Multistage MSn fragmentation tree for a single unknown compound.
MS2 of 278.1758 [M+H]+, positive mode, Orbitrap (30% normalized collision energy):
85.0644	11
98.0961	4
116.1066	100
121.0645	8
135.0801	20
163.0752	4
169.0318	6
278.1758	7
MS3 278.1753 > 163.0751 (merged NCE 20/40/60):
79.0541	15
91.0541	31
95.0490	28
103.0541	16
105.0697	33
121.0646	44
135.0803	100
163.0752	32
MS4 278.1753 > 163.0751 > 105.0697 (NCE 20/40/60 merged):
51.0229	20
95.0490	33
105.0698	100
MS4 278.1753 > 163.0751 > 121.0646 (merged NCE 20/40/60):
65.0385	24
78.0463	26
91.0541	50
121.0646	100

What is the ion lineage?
C16H24NO3+ -(C6H13NO)-> C10H11O2+ -(C2H2O2)-> C8H9+
C16H24NO3+ -(C6H13NO)-> C10H11O2+ -(C2H2O)-> C8H9O+
{"formula": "C16H23NO3", "smiles": "COc1cccc(CCC(=O)N(C)CC2CCCO2)c1"}
